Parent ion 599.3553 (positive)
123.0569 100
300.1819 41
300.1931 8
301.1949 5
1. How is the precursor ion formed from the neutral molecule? [2M+H]+
2. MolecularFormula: C16H21N5O
3. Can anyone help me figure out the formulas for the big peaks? 300.1819 C16H22N5O+, 123.0569 C6H7N2O+
4. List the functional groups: amide; tertiary amine; pyridine; piperazine; pyrazole
5. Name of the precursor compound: 1-(1,3-dimethyl-1H-pyrazole-4-carbonyl)-4-[(pyridin-4-yl)methyl]piperazine
6. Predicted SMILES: Cc1nn(C)cc1C(=O)N1CCN(Cc2ccncc2)CC1
7. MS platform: Bruker timsTOF Pro 2
8. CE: 40 eV
9. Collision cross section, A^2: 274.1
